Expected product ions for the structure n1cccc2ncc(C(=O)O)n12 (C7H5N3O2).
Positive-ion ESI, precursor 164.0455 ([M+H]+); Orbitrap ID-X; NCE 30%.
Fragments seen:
```text
- 42.0337|6
- 79.0288|3
- 93.0444|14
- 97.0394|13
- 120.0554|100 (C6H6N3+)
- 164.0455|21 (C7H6N3O2+)
```
